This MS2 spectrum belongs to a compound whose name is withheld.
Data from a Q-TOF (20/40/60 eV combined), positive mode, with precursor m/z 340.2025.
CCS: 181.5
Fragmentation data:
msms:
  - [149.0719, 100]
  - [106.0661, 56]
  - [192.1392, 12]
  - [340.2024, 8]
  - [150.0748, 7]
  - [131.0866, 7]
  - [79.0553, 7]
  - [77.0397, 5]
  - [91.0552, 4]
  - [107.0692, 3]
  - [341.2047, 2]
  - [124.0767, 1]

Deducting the [M+H]+ adduct from the precursor gives 340.2025 - 1.0073 = 339.1952 Da.
29 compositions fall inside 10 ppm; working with C20H25N3O2 (+1.6 ppm; RDBE 10).
Diagnostic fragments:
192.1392 C12H18NO+, loss of C8H8N2O
149.0719 C8H9N2O+, loss of C12H17NO
131.0866 C10H11+, loss of C10H15N3O2
106.0661 C7H8N+, loss of C13H18N2O2
91.0552 C7H7+, loss of C13H19N3O2; benzyl/tropylium
79.0553 C6H7+, loss of C14H19N3O2
77.0397 C6H5+, loss of C14H21N3O2; phenyl
Which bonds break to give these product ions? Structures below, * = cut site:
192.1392 *N1CCOC(CCc2ccccc2)C1
149.0719 *C(=O)NCc1cccc(C)n1
131.0866 *CC(*)CCc1ccccc1
106.0661 *Cc1cccc(C)n1
It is N-[(6-methylpyridin-2-yl)methyl]-2-(2-phenylethyl)morpholine-4-carboxamide, C20H25N3O2; SMILES string Cc1cccc(CNC(=O)N2CCOC(CCc3ccccc3)C2)n1.
